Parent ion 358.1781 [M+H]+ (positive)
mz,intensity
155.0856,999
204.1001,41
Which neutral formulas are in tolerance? C22H22F3N (+1.1 ppm), C12H23N9O2S (+3.6 ppm), C14H21F2N7O2 (-4.6 ppm); 27 CHNOPSFCl formulas within 5 ppm. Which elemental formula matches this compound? C22H22F3N. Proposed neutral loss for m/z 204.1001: C12H10. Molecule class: Benzenoids / Naphthalenes. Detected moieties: secondary amine, benzene ring, trifluoromethyl. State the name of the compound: Cinacalcet. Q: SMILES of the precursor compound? CC(NCCCc1cccc(C(F)(F)F)c1)c1cccc2ccccc12. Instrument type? Orbitrap ID-X. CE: 20% (normalized).
